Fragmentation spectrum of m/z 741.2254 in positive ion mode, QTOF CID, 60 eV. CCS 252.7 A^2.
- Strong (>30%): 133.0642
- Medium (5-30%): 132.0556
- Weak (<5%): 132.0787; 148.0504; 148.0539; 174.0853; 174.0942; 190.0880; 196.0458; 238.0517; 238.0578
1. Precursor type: [2M+H]+
2. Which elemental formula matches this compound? C18H18N4O3S
3. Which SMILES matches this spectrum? CC(=O)N1c2ccc(S(=O)(=O)Nc3cccc4cn[nH]c34)cc2CC1C
